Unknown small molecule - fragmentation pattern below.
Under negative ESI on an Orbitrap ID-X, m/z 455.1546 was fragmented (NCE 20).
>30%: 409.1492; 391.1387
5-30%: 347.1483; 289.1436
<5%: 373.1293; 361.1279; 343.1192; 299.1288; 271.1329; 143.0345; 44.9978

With [M+HCOO]- as the ion type, we get M = 455.1546 - 44.9982 = 410.1564.
5 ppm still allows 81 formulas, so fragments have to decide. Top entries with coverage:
C15H27ClN4O7 -1.0 ppm, 99%
C14H27FN6O3S2 -1.5 ppm, 100%
C14H19FN10O4 -2.6 ppm, 99%
C20H26O9 -3.1 ppm, 98%
Fragment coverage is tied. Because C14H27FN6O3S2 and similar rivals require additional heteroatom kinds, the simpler C20H26O9 is chosen (-3.1 ppm; RDBE 8).
How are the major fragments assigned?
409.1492 C20H25O9-, loss of formic acid from the adduct (CH2O2)
391.1387 C20H23O8-, loss of CH4O3
347.1483 C19H23O6-, loss of C2H4O5
289.1436 C17H21O4-, loss of C4H6O7
271.1329 C17H19O3-, loss of C4H8O8
On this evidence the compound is Bruceine D (C20H26O9), SMILES CC1=CC(=O)C(O)C2(C)C1CC1OC(=O)C(O)C3(O)C4(C)OCC13C2C(O)C4O.
Class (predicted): Prenol lipids / Terpene lactones
